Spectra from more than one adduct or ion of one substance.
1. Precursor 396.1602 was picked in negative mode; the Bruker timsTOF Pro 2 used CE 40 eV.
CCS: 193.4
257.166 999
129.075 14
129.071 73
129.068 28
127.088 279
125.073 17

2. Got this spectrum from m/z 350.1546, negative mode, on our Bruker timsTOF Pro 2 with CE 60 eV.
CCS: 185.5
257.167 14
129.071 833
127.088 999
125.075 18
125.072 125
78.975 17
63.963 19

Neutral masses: 351.1620 from 396.1602 as [M+HCOO]-; 351.1619 from 350.1546 as [M-H]-.
Question: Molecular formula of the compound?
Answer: C17H25N3O3S
Question: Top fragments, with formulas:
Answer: from the [M-H]- precursor, 129.071 C10H9-; 127.088 C6H11N2O-; 125.072 C6H9N2O-
Question: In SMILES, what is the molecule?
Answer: CNS(=O)(=O)N1CCC(C(=O)NC2CCc3cc(C)ccc32)CC1
Question: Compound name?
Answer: N-(5-methyl-2,3-dihydro-1H-inden-1-yl)-1-(methylsulfamoyl)piperidine-4-carboxamide
